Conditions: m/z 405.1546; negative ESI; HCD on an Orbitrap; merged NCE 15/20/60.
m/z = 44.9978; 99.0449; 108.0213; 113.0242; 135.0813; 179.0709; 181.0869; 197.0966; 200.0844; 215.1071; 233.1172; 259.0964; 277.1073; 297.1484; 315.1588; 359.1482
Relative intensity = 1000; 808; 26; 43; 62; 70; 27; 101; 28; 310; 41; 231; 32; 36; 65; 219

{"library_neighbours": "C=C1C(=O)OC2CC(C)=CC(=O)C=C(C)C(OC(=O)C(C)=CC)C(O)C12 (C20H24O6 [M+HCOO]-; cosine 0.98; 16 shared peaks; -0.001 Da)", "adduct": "[M+HCOO]-", "neutral_mass": "360.1573", "formula": "C20H24O6", "fragments": "215.1071 C14H15O2-; 99.0449 C5H7O2-; 44.9978 CHO2-", "class": "Terpene lactones", "smiles": "C=C1C(=O)OC2C(OC(=O)C(C)=CC)C(C)=CC(=O)C=C(C)CC(O)C12"}
